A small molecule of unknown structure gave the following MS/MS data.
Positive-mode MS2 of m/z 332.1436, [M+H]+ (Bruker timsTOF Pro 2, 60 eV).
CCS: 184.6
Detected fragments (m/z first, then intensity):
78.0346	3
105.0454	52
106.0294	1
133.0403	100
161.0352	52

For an [M+H]+ ion, the uncharged species has mass 332.1436 - 1.0073 = 331.1363 Da.
Taking C17H21N3O2S from the 55 candidates at 10 ppm (+2.6 ppm error, RDBE 9).
Fragment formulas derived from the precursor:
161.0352 C8H5N2O2+, loss of C9H17NS
133.0403 C7H5N2O+, loss of C10H17NOS
105.0454 C6H5N2+, loss of C11H17NO2S
Likely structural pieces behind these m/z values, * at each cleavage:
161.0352 *C(=O)c1ccc2c(c1)[nH]c(=O)n2*
133.0403 *c1ccc2c(c1)[nH]c(=O)n2*
Thus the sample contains 1-cyclopentyl-5-(thiomorpholine-4-carbonyl)-2,3-dihydro-1H-1,3-benzodiazol-2-one (C17H21N3O2S), drawn as O=C(c1ccc2c(c1)[nH]c(=O)n2C1CCCC1)N1CCSCC1.
